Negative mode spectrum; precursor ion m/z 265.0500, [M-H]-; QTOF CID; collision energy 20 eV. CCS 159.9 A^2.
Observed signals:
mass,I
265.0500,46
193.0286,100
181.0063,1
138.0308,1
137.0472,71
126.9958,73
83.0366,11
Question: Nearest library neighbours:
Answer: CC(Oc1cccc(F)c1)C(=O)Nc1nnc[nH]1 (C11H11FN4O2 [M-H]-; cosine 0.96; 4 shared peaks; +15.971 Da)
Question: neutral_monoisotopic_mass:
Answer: 266.0571
Question: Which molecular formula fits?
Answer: C11H11ClN4O2
Question: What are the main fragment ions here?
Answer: 137.0472 C5H5N4O-, 126.9958 C6H4ClO-, 83.0366 C2H3N4-
Question: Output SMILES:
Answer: O(c1cccc(Cl)c1)C(C)C(=O)Nc1nnc[nH]1
Question: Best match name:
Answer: 2-(3-chlorophenoxy)-N-(4H-1,2,4-triazol-3-yl)propanamide
